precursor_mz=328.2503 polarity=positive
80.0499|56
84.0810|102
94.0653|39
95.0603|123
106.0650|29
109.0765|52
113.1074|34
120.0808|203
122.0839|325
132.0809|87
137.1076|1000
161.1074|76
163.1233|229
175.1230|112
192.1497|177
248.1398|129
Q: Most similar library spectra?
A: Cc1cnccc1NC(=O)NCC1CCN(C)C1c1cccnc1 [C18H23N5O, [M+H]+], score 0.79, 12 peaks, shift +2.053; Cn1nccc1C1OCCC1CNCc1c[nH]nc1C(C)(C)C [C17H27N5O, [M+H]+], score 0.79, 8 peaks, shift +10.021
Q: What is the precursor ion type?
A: [M+H]+
Q: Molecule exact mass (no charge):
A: 327.2423
Q: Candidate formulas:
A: C16H30FN5O (-1.3 ppm), C19H29N5 (+2.2 ppm), C18H34ClN3 (-3.4 ppm), C13H31F2N5O2 (-4.8 ppm), C16H33N5S (-8.1 ppm); 6 CHNOPSFCl formulas within 10 ppm
Q: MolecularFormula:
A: C19H29N5
Q: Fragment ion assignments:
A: 192.1497 C11H18N3+; 175.1230 C11H15N2+; 163.1233 C10H15N2+; 137.1076 C8H13N2+; 122.0839 C7H10N2+; 120.0808 C8H10N+; 95.0603 C5H7N2+; 84.0810 C5H10N+
Q: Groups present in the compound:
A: secondary amine, tertiary amine, pyridine, pyrrolidine, pyrazole
Q: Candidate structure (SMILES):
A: CN1CCC(CNCc2c[nH]nc2C(C)(C)C)C1c1cccnc1
Q: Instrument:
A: Bruker timsTOF Pro 2
Q: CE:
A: 40 eV
Q: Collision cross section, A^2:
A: 181.7
